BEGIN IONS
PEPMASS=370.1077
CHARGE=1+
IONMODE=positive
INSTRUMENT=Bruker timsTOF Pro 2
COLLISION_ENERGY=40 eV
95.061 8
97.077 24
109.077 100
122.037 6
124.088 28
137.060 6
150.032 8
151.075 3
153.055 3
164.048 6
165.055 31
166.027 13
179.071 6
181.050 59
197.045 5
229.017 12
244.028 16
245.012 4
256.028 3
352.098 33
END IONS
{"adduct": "[M+H]+", "formula": "C15H19N3O6S", "smiles": "COc1cc(S(=O)(=O)NCc2cc(C)nn2C)cc(C(=O)O)c1OC"}
